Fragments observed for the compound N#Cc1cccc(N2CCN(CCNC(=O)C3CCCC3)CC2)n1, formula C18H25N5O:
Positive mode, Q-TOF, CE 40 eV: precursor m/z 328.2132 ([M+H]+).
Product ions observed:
140.108 = 100 (C8H14NO+)
69.070 = 9 (C5H9+)
172.087 = 5 (C10H10N3+)
215.130 = 2 (C12H15N4+)
146.071 = 2 (C8H8N3+)
CCS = 190.0
